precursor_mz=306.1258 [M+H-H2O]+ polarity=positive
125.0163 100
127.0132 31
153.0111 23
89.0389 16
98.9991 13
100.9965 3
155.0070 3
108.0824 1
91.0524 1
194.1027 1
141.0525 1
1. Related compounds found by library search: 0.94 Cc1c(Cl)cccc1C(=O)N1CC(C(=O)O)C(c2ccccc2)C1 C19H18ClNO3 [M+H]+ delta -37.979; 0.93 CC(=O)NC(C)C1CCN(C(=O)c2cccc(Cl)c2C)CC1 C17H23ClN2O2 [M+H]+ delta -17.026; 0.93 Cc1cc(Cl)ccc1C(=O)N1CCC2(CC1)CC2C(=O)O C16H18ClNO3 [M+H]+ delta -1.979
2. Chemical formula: C17H22ClNO3
3. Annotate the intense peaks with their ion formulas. 153.0111 C8H6ClO+; 125.0163 C7H6Cl+; 89.0389 C7H5+
4. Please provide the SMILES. C1CCN(C(=O)c2cccc(Cl)c2C)C1C1COCCC1O
5. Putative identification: 3-[1-(3-chloro-2-methylbenzoyl)pyrrolidin-2-yl]oxan-4-ol
6. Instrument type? Bruker timsTOF Pro 2
7. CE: 60 eV
8. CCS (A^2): 167.3
